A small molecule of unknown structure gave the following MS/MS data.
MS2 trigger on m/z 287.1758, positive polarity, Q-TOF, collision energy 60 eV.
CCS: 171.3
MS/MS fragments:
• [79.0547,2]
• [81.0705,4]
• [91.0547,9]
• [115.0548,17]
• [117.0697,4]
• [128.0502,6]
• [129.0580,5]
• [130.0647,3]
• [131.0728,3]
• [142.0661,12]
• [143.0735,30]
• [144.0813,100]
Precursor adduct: [M+H]+
Q: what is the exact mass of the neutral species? 286.1681
What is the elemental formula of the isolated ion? C17H23N2O2+
Main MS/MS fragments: 144.0813 C10H10N+, 143.0735 C10H9N+, 142.0661 C10H8N+, 129.0580 C9H7N+, 128.0502 C9H6N+, 115.0548 C9H7+, 81.0705 C6H9+
The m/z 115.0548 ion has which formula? C9H7+
Seeing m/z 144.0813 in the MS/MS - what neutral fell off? C7H13NO2
Which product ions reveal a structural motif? 130.0647 = indolylmethyl (quinolinium)
Predicted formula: C17H22N2O2
Number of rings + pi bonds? 8
What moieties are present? amide, alcohol, benzene ring, indole
Give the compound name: N-[(2-hydroxycyclopentyl)methyl]-2-(6-methyl-1H-indol-3-yl)acetamide
Best-matching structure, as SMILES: Cc1ccc2c(CC(=O)NCC3CCCC3O)c[nH]c2c1
